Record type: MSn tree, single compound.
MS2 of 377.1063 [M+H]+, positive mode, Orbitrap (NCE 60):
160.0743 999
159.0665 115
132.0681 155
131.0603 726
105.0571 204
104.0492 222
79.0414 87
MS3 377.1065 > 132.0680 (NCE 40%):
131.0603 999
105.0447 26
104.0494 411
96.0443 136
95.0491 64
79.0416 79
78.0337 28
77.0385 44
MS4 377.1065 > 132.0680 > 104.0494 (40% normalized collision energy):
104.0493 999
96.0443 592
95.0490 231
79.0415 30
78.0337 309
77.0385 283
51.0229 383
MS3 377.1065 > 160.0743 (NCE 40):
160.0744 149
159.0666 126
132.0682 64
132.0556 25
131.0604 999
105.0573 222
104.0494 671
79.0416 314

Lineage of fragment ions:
C20H17N4O2S+ -(C12H9O2S)-> C8H8N4+
Formula: C20H16N4O2S
Smiles: c1(S(=O)(=O)Nc2cc(-c3cccnc3)[nH]n2)cccc(-c2ccccc2)c1
